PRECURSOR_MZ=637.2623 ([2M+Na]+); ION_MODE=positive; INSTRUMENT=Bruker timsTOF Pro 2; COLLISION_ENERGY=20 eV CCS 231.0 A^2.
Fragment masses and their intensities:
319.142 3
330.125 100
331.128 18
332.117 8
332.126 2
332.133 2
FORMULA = C15H21N3O2S
FRAGMENTS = 330.125 C15H21N3NaO2S+
